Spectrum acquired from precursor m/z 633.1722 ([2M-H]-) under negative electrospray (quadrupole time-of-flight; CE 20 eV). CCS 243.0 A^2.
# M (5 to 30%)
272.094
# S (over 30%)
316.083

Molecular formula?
C16H15NO6
Composition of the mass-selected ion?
C32H29N2O12-
Substructures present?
carboxylic acid; amide; benzene ring; furan
Please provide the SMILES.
CC1Oc2ccccc2OC1C(=O)NCc1ccc(C(=O)O)o1
